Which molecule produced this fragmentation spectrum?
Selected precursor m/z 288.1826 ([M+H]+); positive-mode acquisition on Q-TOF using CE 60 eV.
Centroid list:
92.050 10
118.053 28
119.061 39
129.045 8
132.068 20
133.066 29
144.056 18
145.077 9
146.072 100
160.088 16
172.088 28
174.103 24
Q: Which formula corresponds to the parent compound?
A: C15H21N5O
Q: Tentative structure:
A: CC(C(N)=O)N1CCCN(c2nc3ccccc3[nH]2)CC1
Q: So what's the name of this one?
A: 2-[4-(1H-1,3-benzodiazol-2-yl)-1,4-diazepan-1-yl]propanamide
